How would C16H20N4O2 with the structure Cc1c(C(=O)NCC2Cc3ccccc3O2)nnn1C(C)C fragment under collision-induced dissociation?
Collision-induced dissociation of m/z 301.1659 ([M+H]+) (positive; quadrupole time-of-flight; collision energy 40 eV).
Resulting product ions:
77.039/11[C6H5+] 79.055/14[C6H7+] 82.029/8[C4H4NO+] 82.066/9 84.045/10[C4H6NO+] 84.081/42 85.078/8 91.055/7[C7H7+] 96.081/18 97.077/6 98.097/9 103.055/11[C8H7+] 105.070/100[C8H9+] 107.050/53[C7H7O+] 108.081/6[C7H10N+] 110.035/46[C4H4N3O+] 124.076/7 131.049/28[C9H7O+] 133.065/88[C9H9O+] 152.082/28[C7H10N3O+]
